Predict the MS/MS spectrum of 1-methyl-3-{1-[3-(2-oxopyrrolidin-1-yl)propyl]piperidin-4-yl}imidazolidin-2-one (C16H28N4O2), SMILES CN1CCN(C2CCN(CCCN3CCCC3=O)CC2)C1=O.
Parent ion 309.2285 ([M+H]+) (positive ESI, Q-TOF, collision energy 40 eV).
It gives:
BIG PEAKS: 98.0603 [C5H8NO+] 126.0919 [C7H12NO+]
MID-SIZE PEAKS: 70.0653 [C4H8N+]
SMALL PEAKS: 98.0969 [C6H12N+] 139.0869 [C7H11N2O+] 167.1186 [C9H15N2O+]
CCS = 173.2
